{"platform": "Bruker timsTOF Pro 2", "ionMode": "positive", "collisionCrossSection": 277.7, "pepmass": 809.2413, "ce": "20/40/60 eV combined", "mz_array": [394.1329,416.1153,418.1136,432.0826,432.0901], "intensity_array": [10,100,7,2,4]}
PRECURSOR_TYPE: [2M+Na]+
What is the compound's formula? C20H19N5O2S
